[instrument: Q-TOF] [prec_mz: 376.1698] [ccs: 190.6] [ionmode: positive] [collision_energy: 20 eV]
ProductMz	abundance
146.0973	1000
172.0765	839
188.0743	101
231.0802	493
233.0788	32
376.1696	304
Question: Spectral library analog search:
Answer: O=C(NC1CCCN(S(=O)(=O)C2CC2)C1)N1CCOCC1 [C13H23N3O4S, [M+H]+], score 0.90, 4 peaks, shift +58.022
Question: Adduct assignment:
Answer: [M+H]+
Question: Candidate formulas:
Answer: C14H20F3N7O2 (-1.4 ppm), C19H25N3O3S (+2.3 ppm), C11H21N9O6 (+2.8 ppm); 82 CHNOPSFCl formulas within 10 ppm
Question: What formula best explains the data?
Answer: C19H25N3O3S
Question: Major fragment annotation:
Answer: 188.0743 C8H14NO2S+, 172.0765 C11H10NO+, 146.0973 C10H12N+
Question: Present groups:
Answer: amide, sulfonamide, benzene ring, indole, piperidine
Question: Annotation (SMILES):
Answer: Cc1ccc2[nH]c(C(=O)NC3CCCN(S(=O)(=O)C4CC4)C3)cc2c1C
